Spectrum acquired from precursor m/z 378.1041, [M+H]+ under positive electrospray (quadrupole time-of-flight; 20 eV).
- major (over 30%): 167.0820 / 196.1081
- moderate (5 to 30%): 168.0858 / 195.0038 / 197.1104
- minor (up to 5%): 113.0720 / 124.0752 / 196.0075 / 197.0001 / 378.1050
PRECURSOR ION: C18H21ClN3O2S+
FRAGMENTS: 196.1081 C9H14N3O2+, 195.0038 C10H8ClS+, 167.0820 C8H11N2O2+
FORMULA: C18H20ClN3O2S
GROUPS: lactam, urea, benzene ring, pyrrolidine, thiophene, aryl chloride
SMILES: Cc1c(CNC(=O)N2CCC3(CNC(=O)C3)C2)sc2ccc(Cl)cc12
NAME: N-[(5-chloro-3-methyl-1-benzothiophen-2-yl)methyl]-8-oxo-2,7-diazaspiro[4.4]nonane-2-carboxamide
